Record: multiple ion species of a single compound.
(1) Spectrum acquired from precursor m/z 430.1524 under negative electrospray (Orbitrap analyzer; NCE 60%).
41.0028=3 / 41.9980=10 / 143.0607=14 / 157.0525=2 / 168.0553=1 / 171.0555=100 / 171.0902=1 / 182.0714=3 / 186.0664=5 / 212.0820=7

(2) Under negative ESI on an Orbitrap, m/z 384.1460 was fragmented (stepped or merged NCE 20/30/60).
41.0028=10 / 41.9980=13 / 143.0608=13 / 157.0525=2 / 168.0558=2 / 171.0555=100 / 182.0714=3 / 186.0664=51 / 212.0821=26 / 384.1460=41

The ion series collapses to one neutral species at 385.1542 from 430.1524 as [M+HCOO]-; 385.1533 from 384.1460 as [M-H]-.
What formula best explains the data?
C22H19N5O2
Major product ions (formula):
from the [M+HCOO]- precursor, 212.0820 C12H10N3O-; 186.0664 C10H8N3O-; 41.9980 CNO-
Deduced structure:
O=C(NCCn1nc(-c2ccccc2)ccc1=O)c1cc(-c2ccccc2)n[nH]1
